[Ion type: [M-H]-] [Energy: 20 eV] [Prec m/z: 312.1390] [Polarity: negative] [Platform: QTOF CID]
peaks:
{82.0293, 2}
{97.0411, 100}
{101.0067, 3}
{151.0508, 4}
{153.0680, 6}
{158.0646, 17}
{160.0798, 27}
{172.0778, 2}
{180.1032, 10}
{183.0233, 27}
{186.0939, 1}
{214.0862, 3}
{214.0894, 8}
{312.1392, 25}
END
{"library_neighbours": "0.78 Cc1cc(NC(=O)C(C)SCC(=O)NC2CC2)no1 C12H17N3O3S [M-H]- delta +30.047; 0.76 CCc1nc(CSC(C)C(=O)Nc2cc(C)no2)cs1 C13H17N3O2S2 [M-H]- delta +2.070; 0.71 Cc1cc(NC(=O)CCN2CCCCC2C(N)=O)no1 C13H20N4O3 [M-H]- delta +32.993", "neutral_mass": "313.1460", "formula": "C14H23N3O3S", "smiles": "Cc1cc(NC(=O)C(C)SCC(=O)NC(C)C(C)C)no1", "name": "N-(5-methyl-1,2-oxazol-3-yl)-2-({[(3-methylbutan-2-yl)carbamoyl]methyl}sulfanyl)propanamide"}
